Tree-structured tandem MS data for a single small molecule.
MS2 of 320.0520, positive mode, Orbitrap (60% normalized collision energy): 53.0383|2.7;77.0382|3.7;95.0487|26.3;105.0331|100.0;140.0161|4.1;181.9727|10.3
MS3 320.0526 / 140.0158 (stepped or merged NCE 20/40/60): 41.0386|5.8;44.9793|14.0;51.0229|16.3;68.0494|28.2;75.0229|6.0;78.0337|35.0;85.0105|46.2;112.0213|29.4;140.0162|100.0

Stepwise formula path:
C14H14N3O2S2+, minus C8H8N2OS gives C6H6NOS+
PRECURSOR_TYPE: [M+H]+
Formula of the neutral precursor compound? C14H13N3O2S2
Structure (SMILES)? Cc1cc(C(N)=O)c(NC(=S)NC(=O)c2ccccc2)s1
